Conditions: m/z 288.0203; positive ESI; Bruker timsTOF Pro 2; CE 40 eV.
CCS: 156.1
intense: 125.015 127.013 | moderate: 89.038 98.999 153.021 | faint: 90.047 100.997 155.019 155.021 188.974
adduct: [M+H]+
formula: C10H10ClN3O3S
smiles: Cc1ccc(Cl)c(S(=O)(=O)Nc2nonc2C)c1
name: 2-chloro-5-methyl-N-(4-methyl-1,2,5-oxadiazol-3-yl)benzene-1-sulfonamide
